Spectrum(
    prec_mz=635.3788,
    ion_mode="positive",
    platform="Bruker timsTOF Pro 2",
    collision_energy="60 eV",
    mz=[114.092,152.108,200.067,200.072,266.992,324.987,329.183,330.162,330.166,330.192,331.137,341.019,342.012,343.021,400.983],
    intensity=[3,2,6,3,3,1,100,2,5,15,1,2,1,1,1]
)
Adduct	[2M+Na]+
Neutral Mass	306.1943
Formula	C17H26N2O3
Precursor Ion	C34H52N4NaO6+
Smiles	N1(C(=O)NCc2cccc(COC)c2)CCOC(C)(CC)C1
Name	2-ethyl-N-{[3-(methoxymethyl)phenyl]methyl}-2-methylmorpholine-4-carboxamide
